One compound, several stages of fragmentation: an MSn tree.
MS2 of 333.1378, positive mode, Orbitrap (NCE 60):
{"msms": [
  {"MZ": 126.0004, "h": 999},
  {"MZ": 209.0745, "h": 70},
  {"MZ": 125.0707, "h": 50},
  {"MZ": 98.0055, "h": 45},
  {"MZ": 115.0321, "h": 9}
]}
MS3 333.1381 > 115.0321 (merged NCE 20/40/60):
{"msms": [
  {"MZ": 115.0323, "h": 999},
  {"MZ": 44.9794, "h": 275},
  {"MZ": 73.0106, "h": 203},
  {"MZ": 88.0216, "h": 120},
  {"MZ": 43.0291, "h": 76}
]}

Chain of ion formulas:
C16H21N4O2S+ -(C12H14N2O2)-> C4H7N2S+
1. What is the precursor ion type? [M+H]+
2. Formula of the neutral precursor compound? C16H20N4O2S
3. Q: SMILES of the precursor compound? O(c1nc(C)cc(C)n1)C1CCCN(C(=O)c2scnc2C)C1
